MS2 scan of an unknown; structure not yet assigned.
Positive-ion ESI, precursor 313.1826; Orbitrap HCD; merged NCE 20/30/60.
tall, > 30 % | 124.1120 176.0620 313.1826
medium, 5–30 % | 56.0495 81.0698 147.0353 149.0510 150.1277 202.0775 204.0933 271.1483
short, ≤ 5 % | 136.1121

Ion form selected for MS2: [M+H]+. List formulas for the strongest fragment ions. 204.0933 C11H11FN3+; 202.0775 C11H9FN3+; 176.0620 C9H7FN3+; 150.1277 C10H16N+; 124.1120 C8H14N+. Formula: C18H21FN4. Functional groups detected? tertiary amine, aniline nitrogen, benzene ring, pyrrolidine, pyrimidine, aryl fluoride. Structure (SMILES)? Fc1ccc2ncnc(N3CC(N4CC5CCCC5C4)C3)c2c1.
